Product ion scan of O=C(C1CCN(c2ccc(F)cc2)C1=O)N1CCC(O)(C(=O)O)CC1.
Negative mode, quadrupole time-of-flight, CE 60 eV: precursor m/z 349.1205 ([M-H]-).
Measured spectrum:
ABUNDANT (>30%) | 144.0674; 98.0620; 69.0354
LESS ABUNDANT (5-30%) | 178.0669; 150.0722; 148.0559; 134.0424; 95.0324
LOW ABUNDANCE (<5%) | 150.0782
